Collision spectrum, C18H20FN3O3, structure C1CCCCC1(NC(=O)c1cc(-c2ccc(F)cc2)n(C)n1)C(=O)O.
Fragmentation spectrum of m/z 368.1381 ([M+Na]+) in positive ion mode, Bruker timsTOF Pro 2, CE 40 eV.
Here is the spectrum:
**major (over 30%)** 242.0702 [C11H10FN3NaO+] / 243.0549
**moderate (5 to 30%)** 203.1186 / 243.0656
**minor (up to 5%)** 203.0585
